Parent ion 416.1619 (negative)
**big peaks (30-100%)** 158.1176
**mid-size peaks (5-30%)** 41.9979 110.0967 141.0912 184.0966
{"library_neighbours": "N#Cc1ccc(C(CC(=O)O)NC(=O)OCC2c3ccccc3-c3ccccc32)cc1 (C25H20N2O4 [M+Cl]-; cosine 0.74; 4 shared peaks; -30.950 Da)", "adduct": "[M+Cl]-", "formula": "C23H27NO4", "fragments": "158.1176 C8H16NO2-; 110.0967 C7H12N-; 41.9979 CNO-", "smiles": "CCCCCCC(NC(=O)OCC1c2ccccc2-c2ccccc21)C(=O)O", "instrument": "Orbitrap ID-X", "collision_energy": "NCE 60"}
